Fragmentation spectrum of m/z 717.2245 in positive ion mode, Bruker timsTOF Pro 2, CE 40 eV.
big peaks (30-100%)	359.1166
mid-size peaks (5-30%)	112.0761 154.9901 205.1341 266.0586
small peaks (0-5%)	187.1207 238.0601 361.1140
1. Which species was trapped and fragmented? [2M+H]+
2. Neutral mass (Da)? 358.1084
3. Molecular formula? C19H19ClN2O3
4. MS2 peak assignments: 266.0586 C13H13ClNO3+; 205.1341 C12H17N2O+; 154.9901 C7H4ClO2+; 112.0761 C6H10NO+
5. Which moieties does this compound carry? amide; phenol; benzene ring; piperidine; aryl chloride
6. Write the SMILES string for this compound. O=C(Nc1ccccc1)C1CCN(C(=O)c2ccc(O)c(Cl)c2)CC1
